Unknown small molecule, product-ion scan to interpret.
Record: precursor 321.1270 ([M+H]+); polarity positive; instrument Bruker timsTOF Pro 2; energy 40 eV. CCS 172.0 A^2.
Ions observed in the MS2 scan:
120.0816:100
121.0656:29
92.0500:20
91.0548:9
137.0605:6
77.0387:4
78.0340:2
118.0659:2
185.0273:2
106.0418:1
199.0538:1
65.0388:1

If [M+H]+ is correct, the neutral compound is 321.1270 - 1.0073 = 320.1197 Da.
Formula: C16H20N2O3S, +0.8 ppm, RDBE 8 (one of 55 candidates at 10 ppm).
Assigned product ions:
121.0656 C8H9O+, loss of C8H12N2O2S
120.0816 C8H10N+, loss of C8H11NO3S
92.0500 C6H6N+, loss of C10H15NO3S
91.0548 C7H7+, loss of C9H14N2O3S
77.0387 C6H5+, loss of C10H16N2O3S; phenyl
Bond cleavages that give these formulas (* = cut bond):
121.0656 *c1ccc(OC)cc1C
120.0816 *C(CC)c1ccccn1
92.0500 *C(*)c1ccccn1
91.0548 *c1ccc(*)c(C)c1
Answer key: 4-methoxy-2-methyl-N-[(1R)-1-(pyridin-2-yl)propyl]benzene-1-sulfonamide (C16H20N2O3S); SMILES CCC(NS(=O)(=O)c1ccc(OC)cc1C)c1ccccn1
